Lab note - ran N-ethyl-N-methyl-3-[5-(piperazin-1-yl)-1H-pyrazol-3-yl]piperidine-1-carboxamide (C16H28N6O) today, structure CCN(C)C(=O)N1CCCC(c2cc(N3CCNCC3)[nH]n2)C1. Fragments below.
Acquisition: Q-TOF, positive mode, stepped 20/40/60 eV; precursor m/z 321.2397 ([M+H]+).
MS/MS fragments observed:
+++ (> 30 %):
219.1250 [C11H15N4O+] 262.1670 [C13H20N5O+] 321.2401 [C16H29N6O+]
++ (5–30 %):
122.0728 [C6H8N3+]
+ (≤ 5 %):
162.1035 [C9H12N3+] 176.1193 [C10H14N3+] 191.1300 [C10H15N4+] 193.1095 [C9H13N4O+] 202.0990 [C11H12N3O+] 234.1723 [C12H20N5+] 260.1514 [C13H18N5O+]
Collision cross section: 182.5
